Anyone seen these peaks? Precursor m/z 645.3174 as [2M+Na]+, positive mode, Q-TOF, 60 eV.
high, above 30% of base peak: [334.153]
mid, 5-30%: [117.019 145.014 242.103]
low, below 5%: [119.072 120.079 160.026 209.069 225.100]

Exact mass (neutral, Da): 311.1634. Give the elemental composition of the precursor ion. C36H42N6NaO4+. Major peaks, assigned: 334.153 C18H21N3NaO2+, 225.100 C12H14N2NaO+, 120.079 C6H11NNa+. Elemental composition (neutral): C18H21N3O2. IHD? 10. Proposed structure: O=C(NC1CCCCC1)c1ncccc1OCc1ccncc1. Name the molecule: N-cyclohexyl-3-[(pyridin-4-yl)methoxy]pyridine-2-carboxamide.
